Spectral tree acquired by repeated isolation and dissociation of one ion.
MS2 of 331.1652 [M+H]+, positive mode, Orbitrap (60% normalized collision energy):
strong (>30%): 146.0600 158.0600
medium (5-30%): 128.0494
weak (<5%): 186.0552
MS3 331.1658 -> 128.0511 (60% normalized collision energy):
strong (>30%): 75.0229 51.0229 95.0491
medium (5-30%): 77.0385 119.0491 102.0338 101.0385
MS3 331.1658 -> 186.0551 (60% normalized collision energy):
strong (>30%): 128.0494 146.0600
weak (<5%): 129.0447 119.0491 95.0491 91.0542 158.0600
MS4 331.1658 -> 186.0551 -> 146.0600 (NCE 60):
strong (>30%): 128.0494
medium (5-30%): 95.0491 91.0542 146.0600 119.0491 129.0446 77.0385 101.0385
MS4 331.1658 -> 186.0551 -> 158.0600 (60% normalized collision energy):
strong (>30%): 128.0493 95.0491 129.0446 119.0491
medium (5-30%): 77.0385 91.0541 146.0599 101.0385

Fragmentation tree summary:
C18H23N2O4+ -(C7H15NO2)-> C11H8NO2+ -(C2O)-> C9H8NO+
C18H23N2O4+ -(C7H15NO2)-> C11H8NO2+ -(CO)-> C10H8NO+
{"formula": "C18H22N2O4", "smiles": "CCC(CC)(NC(=O)Cn1ccc2ccccc2c1=O)C(=O)OC"}
